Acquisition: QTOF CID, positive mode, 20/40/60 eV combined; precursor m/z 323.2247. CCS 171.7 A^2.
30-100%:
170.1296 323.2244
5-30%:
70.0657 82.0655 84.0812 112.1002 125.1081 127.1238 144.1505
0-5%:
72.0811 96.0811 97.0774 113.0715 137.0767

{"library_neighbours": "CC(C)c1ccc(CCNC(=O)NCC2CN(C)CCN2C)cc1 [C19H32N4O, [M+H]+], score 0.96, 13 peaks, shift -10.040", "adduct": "[M+H]+", "neutral_mass": "322.2169", "formula": "C17H27FN4O", "precursor_ion": "C17H28FN4O+", "fragments": "170.1296 C8H16N3O+, 144.1505 C7H18N3+, 127.1238 C7H15N2+, 125.1081 C7H13N2+, 112.1002 C6H12N2+, 84.0812 C5H10N+, 82.0655 C5H8N+, 70.0657 C4H8N+", "smiles": "Cc1cc(F)ccc1CCNC(=O)NCC1CN(C)CCN1C", "name": "3-[(1,4-dimethylpiperazin-2-yl)methyl]-1-[2-(4-fluoro-2-methylphenyl)ethyl]urea"}
